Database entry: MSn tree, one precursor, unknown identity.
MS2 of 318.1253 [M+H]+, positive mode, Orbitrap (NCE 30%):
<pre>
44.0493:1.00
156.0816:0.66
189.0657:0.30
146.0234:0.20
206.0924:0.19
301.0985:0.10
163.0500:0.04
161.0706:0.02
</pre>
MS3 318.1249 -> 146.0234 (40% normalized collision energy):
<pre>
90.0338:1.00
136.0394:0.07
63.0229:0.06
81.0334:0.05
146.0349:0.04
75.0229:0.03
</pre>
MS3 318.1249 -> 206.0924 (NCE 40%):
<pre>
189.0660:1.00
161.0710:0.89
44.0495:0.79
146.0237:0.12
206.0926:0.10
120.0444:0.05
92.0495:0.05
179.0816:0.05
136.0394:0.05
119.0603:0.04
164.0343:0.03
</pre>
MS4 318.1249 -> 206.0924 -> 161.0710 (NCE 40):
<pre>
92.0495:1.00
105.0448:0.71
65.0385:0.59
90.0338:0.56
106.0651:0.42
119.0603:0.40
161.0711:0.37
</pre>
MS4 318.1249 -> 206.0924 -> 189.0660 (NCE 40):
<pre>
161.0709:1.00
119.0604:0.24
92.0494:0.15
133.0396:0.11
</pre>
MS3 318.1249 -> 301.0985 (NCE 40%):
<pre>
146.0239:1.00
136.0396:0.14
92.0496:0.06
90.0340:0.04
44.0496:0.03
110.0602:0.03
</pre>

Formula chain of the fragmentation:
C16H17FN3O3+ -(C8H13FN2O)-> C8H4NO2+
C16H17FN3O3+ -(C6H5FO)-> C10H12N3O2+ -(CH3NO)-> C9H9N2O+
C16H17FN3O3+ -(C6H5FO)-> C10H12N3O2+ -(H3N)-> C10H9N2O2+
C16H17FN3O3+ -(H3N)-> C16H14FN2O3+
Formula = C16H16FN3O3
Smiles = NC(=O)c1cccc(NC(=O)NCCOc2ccc(F)cc2)c1
